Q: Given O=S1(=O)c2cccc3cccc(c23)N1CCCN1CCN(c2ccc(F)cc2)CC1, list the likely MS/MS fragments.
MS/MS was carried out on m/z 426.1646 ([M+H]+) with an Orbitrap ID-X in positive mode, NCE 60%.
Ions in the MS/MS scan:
# High [above 30% of base peak]
218.0277 [C11H8NO2S+] / 154.0653 [C11H8N+]
# Mid [5-30%]
70.0651 [C4H8N+] / 138.0715 [C8H9FN+] / 150.0715 [C9H9FN+] / 178.0905 / 193.1140 [C11H14FN2+] / 173.0298 [C10H7NS+] / 58.0651 [C3H8N+] / 145.0650 / 122.0402 [C7H5FN+] / 167.0733 [C12H9N+]
# Low [below 5%]
136.0558 [C8H7FN+] / 155.0605 / 172.0221 [C10H6NS+] / 182.0971 / 84.0808 [C5H10N+] / 98.0964 [C6H12N+] / 140.9916 / 191.0984 [C11H12FN2+]
